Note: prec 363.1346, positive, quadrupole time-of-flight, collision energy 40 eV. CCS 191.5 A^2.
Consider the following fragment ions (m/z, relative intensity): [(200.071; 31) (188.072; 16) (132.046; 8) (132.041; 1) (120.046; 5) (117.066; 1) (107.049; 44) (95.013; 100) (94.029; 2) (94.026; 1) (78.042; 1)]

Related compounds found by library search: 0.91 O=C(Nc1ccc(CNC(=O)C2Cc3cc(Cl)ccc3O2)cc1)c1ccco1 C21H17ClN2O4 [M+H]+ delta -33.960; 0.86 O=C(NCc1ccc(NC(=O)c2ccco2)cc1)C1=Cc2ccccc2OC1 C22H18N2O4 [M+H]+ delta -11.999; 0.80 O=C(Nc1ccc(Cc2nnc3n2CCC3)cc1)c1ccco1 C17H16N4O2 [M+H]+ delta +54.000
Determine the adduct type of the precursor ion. [M+H]+
Chemical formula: C21H18N2O4
Annotated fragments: 200.071 C12H10NO2+; 188.072 C11H10NO2+; 132.046 C8H6NO+; 120.046 C7H6NO+; 107.049 C7H7O+; 95.013 C5H3O2+
Annotated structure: O=C(Nc1ccc(CNC(=O)C2Cc3ccccc3O2)cc1)c1ccco1
